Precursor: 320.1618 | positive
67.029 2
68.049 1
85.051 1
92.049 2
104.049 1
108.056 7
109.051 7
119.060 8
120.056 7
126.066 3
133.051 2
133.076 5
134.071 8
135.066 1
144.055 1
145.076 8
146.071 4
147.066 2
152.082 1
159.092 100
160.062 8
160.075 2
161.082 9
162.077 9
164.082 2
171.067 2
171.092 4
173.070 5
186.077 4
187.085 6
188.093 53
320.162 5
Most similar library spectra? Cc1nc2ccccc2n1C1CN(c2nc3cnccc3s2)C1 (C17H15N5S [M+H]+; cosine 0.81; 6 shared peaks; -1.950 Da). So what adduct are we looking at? [M+H]+. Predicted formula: C17H17N7. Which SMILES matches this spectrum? c1c(C)nc2ncnn2c1N1CC(n2c(C)nc3ccccc32)C1. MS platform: Orbitrap ID-X. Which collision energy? NCE 45%.
